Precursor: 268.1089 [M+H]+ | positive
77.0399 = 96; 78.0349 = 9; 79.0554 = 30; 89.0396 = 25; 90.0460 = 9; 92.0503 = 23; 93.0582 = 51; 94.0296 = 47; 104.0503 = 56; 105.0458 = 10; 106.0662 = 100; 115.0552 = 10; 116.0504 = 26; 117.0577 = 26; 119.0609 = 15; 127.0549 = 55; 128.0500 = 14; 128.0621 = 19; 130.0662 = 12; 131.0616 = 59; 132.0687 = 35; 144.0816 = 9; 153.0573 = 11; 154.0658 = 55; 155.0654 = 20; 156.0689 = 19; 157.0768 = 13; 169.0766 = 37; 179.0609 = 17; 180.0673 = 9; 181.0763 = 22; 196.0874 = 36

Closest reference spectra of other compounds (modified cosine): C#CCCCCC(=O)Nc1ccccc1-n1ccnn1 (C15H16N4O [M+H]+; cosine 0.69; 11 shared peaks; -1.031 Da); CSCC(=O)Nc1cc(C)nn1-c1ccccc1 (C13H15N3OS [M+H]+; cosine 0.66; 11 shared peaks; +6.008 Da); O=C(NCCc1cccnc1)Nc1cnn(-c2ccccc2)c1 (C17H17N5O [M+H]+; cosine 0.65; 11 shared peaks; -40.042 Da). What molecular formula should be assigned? C15H13N3O2. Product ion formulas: 196.0874 C12H10N3+, 181.0763 C12H9N2+, 179.0609 C12H7N2+, 79.0554 C6H7+, 77.0399 C6H5+. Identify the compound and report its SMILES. CC(=O)Nc1cc(-c2ccoc2)nn1-c1ccccc1. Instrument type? Bruker timsTOF Pro 2. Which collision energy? 60 eV. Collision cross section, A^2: 162.5.
